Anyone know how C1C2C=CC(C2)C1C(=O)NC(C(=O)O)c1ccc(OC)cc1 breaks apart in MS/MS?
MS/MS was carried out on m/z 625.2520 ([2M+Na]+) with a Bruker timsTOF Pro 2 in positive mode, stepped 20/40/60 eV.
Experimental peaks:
dominant [30-100%]: 324.1212 [C17H19NNaO4+]. intermediate [5-30%]: 159.0426 [C8H8NaO2+] 187.0384 [C11H7O3+] 258.0737 [C12H13NNaO4+].
Ion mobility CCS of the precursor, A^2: 253.2
